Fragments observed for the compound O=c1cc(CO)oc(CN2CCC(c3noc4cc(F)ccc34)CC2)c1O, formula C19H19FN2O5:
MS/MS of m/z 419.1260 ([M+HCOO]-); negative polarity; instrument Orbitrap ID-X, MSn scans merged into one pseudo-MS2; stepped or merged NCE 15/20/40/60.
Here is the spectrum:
ms2 = [(44.9977,0.17),(65.0030,0.11),(88.0189,0.08),(91.0186,0.07),(95.0134,0.18),(109.0091,0.14),(111.0248,0.31),(116.0138,0.20),(125.0239,0.07),(136.0199,1.00),(138.0356,0.12),(140.0512,0.13),(153.0185,0.11),(202.0666,0.12),(219.0929,0.69),(373.1180,0.97)]
